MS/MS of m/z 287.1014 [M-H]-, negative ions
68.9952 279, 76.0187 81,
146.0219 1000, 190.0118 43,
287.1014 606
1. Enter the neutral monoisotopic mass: 288.1086
2. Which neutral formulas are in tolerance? C13H15F3N2O2 (+0.4 ppm), C18H18ClF (+2.0 ppm), C8H13FN8O3 (-2.7 ppm); 18 CHNOPSFCl formulas within 5 ppm
3. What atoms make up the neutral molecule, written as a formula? C13H15F3N2O2
4. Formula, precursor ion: C13H14F3N2O2-
5. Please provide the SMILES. O=C(NCC1CCCOC1)c1ccc(C(F)(F)F)nc1
6. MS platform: Orbitrap ID-X
7. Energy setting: NCE 20/30/60 merged
